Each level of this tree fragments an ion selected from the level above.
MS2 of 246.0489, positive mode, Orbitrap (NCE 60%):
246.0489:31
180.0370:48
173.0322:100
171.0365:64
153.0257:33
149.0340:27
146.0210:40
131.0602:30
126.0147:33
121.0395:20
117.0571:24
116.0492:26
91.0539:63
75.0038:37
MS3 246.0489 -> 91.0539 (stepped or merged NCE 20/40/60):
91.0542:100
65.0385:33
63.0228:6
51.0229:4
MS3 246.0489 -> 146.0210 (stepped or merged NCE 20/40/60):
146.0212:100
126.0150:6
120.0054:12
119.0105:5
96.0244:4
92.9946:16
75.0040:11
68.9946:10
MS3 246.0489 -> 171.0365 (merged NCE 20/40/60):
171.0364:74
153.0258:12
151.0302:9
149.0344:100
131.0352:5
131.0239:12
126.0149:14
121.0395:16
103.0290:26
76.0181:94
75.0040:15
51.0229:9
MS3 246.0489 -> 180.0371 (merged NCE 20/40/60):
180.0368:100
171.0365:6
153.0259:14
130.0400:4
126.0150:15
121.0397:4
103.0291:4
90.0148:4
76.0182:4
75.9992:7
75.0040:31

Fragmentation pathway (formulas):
C9H7F3N3O2+ -(CH3FO2)-> C8H4F2N3+
1. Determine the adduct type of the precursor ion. [M+H]+
2. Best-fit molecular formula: C9H6F3N3O2
3. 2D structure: Cc1cc(C(F)(F)F)n2nc(C(=O)O)cc2n1
